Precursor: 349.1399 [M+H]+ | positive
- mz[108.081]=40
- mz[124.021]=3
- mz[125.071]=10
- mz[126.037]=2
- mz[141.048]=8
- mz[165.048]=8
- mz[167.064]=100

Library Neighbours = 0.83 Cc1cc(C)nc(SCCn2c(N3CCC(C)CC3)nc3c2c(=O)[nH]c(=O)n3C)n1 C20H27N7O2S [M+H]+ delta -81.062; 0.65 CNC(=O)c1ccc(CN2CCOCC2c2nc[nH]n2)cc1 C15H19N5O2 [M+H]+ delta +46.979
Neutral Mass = 348.1330
Candidate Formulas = C17H26ClFO2S (0.0 ppm), C18H24N2OS2 (-1.1 ppm), C11H26Cl2N4O4 (-1.4 ppm), C17H20N2O6 (+1.4 ppm), C14H24ClF3O4 (+3.2 ppm); 42 CHNOPSFCl formulas within 5 ppm
Formula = C18H24N2OS2
Fragments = 167.064 C8H11N2S+, 165.048 C8H9N2S+, 141.048 C6H9N2S+, 124.021 C6H6NS+
Smiles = CC(C)(C)c1ccc([S+]([O-])CCSc2nc(C)cc(C)n2)cc1
Instrument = Orbitrap ID-X
Collision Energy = NCE 60%
